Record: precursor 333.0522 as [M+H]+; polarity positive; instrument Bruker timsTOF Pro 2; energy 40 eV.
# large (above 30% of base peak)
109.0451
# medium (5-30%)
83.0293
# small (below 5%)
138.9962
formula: C13H11F3N2O3S
smiles: O=S(=O)(Cc1cccc(F)c1)Nc1ncccc1OC(F)F
name: N-[3-(difluoromethoxy)pyridin-2-yl]-1-(3-fluorophenyl)methanesulfonamide
